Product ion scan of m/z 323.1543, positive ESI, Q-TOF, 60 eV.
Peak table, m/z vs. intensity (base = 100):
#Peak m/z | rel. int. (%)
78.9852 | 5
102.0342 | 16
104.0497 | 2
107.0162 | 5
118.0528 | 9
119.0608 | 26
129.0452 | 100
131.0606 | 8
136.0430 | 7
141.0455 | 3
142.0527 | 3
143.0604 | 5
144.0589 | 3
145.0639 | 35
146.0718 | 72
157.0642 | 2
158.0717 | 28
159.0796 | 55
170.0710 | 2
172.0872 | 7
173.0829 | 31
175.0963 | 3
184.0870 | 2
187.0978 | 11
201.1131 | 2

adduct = [M+H]+
formula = C15H22N4O2S
name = 2-{[(2-methanesulfonylethyl)(propan-2-yl)amino]methyl}quinazolin-4-amine
smiles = CC(C)N(CCS(C)(=O)=O)Cc1nc(N)c2ccccc2n1
